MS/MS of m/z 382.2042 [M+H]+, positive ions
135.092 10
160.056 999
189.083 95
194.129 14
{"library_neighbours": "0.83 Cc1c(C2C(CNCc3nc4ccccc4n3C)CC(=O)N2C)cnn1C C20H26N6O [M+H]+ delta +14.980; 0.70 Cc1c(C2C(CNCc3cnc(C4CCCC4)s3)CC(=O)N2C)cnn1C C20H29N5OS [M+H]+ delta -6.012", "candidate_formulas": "C21H24FN5O (+1.1 ppm), C24H23N5 (+4.1 ppm), C14H29FN5O4P (+7.4 ppm), C21H29F2NOS (+8.2 ppm); 51 CHNOPSFCl formulas within 10 ppm", "formula": "C21H24FN5O", "smiles": "Cc1c(C2C(CNCc3ccc(F)c4cccnc34)CC(=O)N2C)cnn1C", "instrument": "Bruker timsTOF Pro 2", "collision_energy": "40 eV", "ccs": "191.2"}
